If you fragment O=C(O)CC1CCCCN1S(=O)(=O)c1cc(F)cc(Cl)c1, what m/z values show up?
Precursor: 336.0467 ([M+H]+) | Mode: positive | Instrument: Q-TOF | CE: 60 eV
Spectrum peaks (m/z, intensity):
30-100%:
128.9912 [C6H3ClF+]
5-30%:
93.0155	94.0227 [C6H3F+]	108.9856	156.9970
